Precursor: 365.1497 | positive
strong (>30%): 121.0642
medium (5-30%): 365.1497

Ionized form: [M+H]+
Assigned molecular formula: C21H20N2O4
Annotate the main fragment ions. 121.0642 C8H9O+
Putative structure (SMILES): COc1ccc(Cn2c(=O)n(C(C)C)c(=O)c3oc4ccccc4c32)cc1
Which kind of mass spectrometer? Orbitrap ID-X
Which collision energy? NCE 20
